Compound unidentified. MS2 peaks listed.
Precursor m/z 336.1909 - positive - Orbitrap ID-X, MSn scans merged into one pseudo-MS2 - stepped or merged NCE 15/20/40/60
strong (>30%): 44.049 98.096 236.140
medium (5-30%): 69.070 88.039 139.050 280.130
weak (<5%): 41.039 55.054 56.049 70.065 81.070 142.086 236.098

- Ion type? [M+H]+
- Elemental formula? C17H25N3O4
- Give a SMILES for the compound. CC(C)(C)OC(=O)N1CCCC(COc2cc(C(N)=O)ccn2)C1
